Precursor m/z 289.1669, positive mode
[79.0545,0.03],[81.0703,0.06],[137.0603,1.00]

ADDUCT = [M+H]+
FORMULA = C15H20N4O2
SMILES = Cc1cc(C(=O)N2CCC(n3ccnn3)CC2)oc1CC
INSTRUMENT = Bruker timsTOF Pro 2
COLLISION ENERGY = 40 eV
CCS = 167.8
